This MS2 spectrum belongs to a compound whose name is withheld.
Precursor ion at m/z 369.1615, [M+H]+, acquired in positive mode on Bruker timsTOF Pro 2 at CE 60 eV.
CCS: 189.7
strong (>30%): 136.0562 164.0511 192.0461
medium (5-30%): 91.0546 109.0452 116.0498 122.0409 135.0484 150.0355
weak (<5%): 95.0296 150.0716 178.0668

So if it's [M+H]+, the molecule itself is 369.1615 - 1.0073 = 368.1542 Da.
Tolerance 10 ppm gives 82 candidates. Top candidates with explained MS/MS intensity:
C18H22F2N2O4 -1.5 ppm, 100%
C21H21FN2O3 +1.6 ppm, 100%
C14H29N2O5PS +2.0 ppm, 86%
C16H22ClFN6O +4.0 ppm, 100%
C15H22FN6O2P +4.4 ppm, 100%
Tie-break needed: C21H21FN2O3 = C18H22F2N2O4 on fragment coverage. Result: C21H21FN2O3 (+1.6 ppm, RDBE 12).
Candidate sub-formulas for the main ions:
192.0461 C10H7FNO2+, loss of C11H15NO
164.0511 C9H7FNO+, loss of C12H15NO2
150.0355 C8H5FNO+, loss of C13H17NO2
136.0562 C8H7FN+, loss of C13H15NO3
135.0484 C8H6FN+, loss of C13H16NO3
122.0409 C7H5FN+, loss of C14H17NO3
116.0498 C8H6N+, loss of C13H16FNO3
109.0452 C7H6F+, loss of C14H16N2O3; fluorobenzyl
91.0546 C7H7+, loss of C14H15FN2O3; benzyl/tropylium
Substructure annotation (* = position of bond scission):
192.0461 *C(=O)c1cc2c(cc1F)NC(=O)CC2
164.0511 *c1cc2c(cc1F)NC(=O)CC2
91.0546 *c1ccccc1C
Best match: Cc1ccccc1C1CN(C(=O)c2cc3c(cc2F)NC(=O)CC3)CCO1 [C21H21FN2O3]
